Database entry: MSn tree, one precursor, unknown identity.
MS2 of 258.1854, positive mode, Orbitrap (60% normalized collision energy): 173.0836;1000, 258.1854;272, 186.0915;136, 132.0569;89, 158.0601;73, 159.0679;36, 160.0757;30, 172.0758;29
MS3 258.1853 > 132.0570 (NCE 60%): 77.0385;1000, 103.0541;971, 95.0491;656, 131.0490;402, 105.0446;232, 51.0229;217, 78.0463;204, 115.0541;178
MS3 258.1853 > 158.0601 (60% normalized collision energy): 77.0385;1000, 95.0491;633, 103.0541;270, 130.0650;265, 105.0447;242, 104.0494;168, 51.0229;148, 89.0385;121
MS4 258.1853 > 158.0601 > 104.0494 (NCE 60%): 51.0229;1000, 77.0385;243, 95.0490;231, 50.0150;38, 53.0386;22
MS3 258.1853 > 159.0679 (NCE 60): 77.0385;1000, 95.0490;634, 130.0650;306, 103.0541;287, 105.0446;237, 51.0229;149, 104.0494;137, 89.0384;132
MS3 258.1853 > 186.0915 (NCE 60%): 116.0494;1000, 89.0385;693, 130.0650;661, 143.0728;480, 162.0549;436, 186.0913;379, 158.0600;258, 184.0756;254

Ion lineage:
C17H24NO+ -(C7H16)-> C10H8NO+ -(C3H2O)-> C7H6N+
C17H24NO+ -(C7H15)-> C10H9NO+
C17H24NO+ -(C5H12)-> C12H12NO+
1. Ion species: [M+H]+
2. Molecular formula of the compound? C17H23NO
3. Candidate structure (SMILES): CCCCCCCc1cc(=O)c2ccccc2n1C
4. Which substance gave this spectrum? Schinifoline
5. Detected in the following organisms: Zanthoxylum schinifolium, Zanthoxylum simulans
